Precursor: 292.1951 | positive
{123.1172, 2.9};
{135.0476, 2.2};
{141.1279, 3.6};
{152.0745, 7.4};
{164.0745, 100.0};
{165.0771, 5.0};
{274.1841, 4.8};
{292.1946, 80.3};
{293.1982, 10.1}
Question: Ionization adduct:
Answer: [M+H]+
Question: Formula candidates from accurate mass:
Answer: C14H29NO3S (+3.5 ppm), C15H22FN5 (+6.5 ppm), C11H25N5O4 (-9.7 ppm); 6 CHNOPSFCl formulas within 10 ppm
Question: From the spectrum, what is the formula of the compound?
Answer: C14H29NO3S
Question: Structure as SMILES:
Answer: CCS(=O)(=O)CC(C)NCC1CCOC1C(C)(C)C
Question: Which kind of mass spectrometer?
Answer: Bruker timsTOF Pro 2
Question: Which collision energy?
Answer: 20 eV
Question: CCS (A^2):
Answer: 168.6
